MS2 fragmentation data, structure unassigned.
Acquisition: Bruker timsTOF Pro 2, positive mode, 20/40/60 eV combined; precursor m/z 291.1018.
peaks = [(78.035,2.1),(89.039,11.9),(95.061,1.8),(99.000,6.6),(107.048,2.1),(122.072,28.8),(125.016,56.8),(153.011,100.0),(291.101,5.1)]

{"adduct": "[M+H]+", "neutral_mass": "290.0934", "precursor_ion": "C14H16ClN4O+", "fragments": "153.011 C8H6ClO+; 125.016 C7H6Cl+; 122.072 C6H8N3+; 89.039 C7H5+", "diagnostic_ions": "125.016 = chlorobenzyl", "formula": "C14H15ClN4O", "rdbe": "9", "groups": "amide, benzene ring, aryl chloride", "name": "4-chloro-2-methyl-N-[1-(4H-1,2,4-triazol-3-yl)cyclobutyl]benzamide", "smiles": "Cc1cc(Cl)ccc1C(=O)NC1(c2nnc[nH]2)CCC1"}
